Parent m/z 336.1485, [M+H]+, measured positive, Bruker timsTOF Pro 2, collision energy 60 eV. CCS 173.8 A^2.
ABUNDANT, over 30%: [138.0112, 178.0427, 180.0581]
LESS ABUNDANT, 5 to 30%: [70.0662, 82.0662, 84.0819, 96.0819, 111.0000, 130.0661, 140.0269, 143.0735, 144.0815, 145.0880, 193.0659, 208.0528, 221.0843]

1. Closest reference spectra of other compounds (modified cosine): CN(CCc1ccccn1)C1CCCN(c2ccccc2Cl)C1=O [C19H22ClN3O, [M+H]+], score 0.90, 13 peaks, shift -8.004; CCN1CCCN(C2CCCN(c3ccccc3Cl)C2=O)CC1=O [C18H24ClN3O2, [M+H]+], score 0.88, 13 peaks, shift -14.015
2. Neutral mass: 335.1401
3. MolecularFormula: C17H22ClN3O2
4. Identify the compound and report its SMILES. CN1CCCN(C2CCCN(c3ccccc3Cl)C2=O)CC1=O
